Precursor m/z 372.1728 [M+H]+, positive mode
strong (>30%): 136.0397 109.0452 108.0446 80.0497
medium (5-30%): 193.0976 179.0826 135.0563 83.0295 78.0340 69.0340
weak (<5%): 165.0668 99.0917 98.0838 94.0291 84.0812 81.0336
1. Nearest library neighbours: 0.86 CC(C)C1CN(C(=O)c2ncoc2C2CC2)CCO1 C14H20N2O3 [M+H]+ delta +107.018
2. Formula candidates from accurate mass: C10H23F2N9O2S (-2.2 ppm), C11H24F2N7O3P (+2.4 ppm), C20H22FN3O3 (+2.7 ppm), C17H23F6NO (-7.7 ppm); 70 CHNOPSFCl formulas within 10 ppm
3. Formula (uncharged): C20H22FN3O3
4. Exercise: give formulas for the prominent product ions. 193.0976 C10H13N2O2+, 136.0397 C7H6NO2+, 109.0452 C7H6F+, 108.0446 C6H6NO+, 94.0291 C5H4NO+, 80.0497 C5H6N+, 78.0340 C5H4N+, 69.0340 C4H5O+
5. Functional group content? amide; benzene ring; aryl fluoride
6. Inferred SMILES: O=C(Cc1cccc(F)c1)N1CCCN(C(=O)c2ncoc2C2CC2)CC1
7. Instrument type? Bruker timsTOF Pro 2
8. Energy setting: 60 eV
9. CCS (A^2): 177.8
